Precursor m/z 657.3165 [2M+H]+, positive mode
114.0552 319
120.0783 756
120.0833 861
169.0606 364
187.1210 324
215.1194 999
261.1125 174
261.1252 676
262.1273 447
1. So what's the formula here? C17H20N4O3
2. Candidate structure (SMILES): O=C(O)C1CCC(C(=O)NCc2ccc(Cn3cccn3)cc2)N1
3. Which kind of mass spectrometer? Bruker timsTOF Pro 2
4. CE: 60 eV
5. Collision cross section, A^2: 230.8
